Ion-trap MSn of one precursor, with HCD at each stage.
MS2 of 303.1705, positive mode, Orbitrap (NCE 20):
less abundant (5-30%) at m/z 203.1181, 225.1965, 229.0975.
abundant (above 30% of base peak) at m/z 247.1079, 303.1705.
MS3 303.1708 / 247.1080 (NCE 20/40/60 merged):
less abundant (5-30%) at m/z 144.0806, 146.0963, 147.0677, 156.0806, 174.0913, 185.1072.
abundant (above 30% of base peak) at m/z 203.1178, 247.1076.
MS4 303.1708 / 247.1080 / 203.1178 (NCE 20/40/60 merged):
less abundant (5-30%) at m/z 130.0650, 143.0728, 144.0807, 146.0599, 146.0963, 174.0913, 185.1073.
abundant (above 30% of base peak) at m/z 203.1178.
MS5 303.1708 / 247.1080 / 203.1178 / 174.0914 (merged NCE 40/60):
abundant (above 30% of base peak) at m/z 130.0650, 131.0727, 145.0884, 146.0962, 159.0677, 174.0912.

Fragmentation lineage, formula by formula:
C17H23N2O3+, minus C4H8 gives C13H15N2O3+, minus CO2 gives C12H15N2O+, minus CH3N gives C11H12NO+
Adduct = [M+H]+
Formula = C17H22N2O3
Smiles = CC(C)(C)OC(=O)N1CCC2(CC1)Cc1ncccc1C2=O
